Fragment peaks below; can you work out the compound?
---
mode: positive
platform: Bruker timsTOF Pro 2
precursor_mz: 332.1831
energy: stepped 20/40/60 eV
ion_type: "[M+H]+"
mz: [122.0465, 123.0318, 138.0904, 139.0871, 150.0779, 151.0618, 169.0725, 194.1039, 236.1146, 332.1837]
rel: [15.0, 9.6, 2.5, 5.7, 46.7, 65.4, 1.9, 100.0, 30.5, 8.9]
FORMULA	C15H21N7O2
SMILES	c1(C(=O)N2CCOCC2c2c(C)n[nH]c2C)nc2n(n1)CCCN2
NAME	3-(3,5-dimethyl-1H-pyrazol-4-yl)-4-{4H,5H,6H,7H-[1,2,4]triazolo[1,5-a]pyrimidine-2-carbonyl}morpholine
